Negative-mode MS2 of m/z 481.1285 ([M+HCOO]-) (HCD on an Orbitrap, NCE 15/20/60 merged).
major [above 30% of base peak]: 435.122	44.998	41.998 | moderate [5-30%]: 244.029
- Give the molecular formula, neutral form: C23H21ClN4O3
- Interpreted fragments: 435.122 C23H20ClN4O3-; 244.029 C12H7ClN3O-; 41.998 CNO-
- Which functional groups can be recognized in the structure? amide; methoxy; benzene ring; aryl chloride
- Resolved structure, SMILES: c1ccc(Cl)cc1-c1noc(-c2cccn2CC(=O)NC(C)c2ccc(OC)cc2)n1
